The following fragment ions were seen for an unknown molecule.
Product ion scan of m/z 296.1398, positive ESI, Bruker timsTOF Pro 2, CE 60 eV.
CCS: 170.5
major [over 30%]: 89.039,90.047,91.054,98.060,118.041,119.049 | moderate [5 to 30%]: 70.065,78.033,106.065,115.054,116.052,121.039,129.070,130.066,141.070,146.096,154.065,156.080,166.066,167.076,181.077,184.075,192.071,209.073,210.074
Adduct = [M+H]+
Formula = C17H17N3O2
Smiles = O=C(Nc1cccnc1)c1cccc(CN2CCCC2=O)c1
